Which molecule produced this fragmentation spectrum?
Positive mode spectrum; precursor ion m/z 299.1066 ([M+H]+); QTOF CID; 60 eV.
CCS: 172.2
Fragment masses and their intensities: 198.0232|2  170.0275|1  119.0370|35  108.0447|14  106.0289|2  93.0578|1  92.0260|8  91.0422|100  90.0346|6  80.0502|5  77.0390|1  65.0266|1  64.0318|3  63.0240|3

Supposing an [M+H]+ ion, M works out to 299.1066 - 1.0073 = 298.0993 Da.
Of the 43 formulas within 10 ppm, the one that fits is C13H18N2O4S (+2.0 ppm, RDBE 6).
The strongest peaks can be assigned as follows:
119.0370 C7H5NO+, loss of C6H14NO3S
108.0447 C6H6NO+, loss of C7H13NO3S
92.0260 C6H4O+, loss of C7H15N2O3S
91.0422 C6H5N+, loss of C7H14NO4S
90.0346 C6H4N+, loss of C7H15NO4S
80.0502 C5H6N+, loss of C8H13NO4S
64.0318 C5H4+, loss of C8H15N2O4S
Fragment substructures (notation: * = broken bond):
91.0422 *Nc1cccc(*)c1
90.0346 *Nc1cccc(*)c1
Identified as CS(=O)(=O)Nc1cccc(C(=O)NCC2CCCO2)c1 (molecular formula C13H18N2O4S).
